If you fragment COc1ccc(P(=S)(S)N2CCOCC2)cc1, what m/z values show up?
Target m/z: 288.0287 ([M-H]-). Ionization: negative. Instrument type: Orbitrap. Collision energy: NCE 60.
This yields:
94.9179   6 = PS2-
123.9985   52
186.9444   100 = C6H4OPS2-
